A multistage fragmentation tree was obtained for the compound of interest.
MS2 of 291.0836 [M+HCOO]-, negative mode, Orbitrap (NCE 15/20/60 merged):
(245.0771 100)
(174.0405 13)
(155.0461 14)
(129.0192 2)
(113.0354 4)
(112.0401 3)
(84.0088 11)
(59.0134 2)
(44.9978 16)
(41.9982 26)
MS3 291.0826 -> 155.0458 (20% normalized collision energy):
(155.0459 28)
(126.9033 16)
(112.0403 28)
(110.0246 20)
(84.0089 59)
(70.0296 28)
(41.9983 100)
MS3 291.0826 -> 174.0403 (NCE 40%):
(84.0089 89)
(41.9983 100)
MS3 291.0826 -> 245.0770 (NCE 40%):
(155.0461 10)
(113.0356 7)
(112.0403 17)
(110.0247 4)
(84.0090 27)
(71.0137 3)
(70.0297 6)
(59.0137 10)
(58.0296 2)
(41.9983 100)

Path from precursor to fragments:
C10H15N2O8- -(C4H8O5)-> C6H7N2O3-
C10H15N2O8- -(C4H7NO3)-> C6H8NO5-
C10H15N2O8- -(CH2O2)-> C9H13N2O6-
1. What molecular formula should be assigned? C9H14N2O6
2. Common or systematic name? 5,6-Dihydrouridine
3. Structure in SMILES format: OCC1OC(N2CCC(=O)NC2=O)C(O)C1O
